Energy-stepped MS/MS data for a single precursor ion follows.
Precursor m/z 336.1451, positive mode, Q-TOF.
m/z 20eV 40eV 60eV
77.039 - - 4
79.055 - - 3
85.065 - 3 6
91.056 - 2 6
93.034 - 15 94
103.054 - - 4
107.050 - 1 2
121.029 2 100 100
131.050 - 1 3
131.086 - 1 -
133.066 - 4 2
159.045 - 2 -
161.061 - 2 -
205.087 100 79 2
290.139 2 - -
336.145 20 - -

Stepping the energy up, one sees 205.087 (C12H13O3+) lose its lead to 121.029 (C7H5O2+).
1. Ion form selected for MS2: [M+H]+
2. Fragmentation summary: 205.087 C12H13O3+, 121.029 C7H5O2+, 93.034 C6H5O+
3. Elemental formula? C17H21NO6
4. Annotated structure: O=C(O)C1CN(C(=O)c2cccc(OCC3CCCO3)c2)CCO1
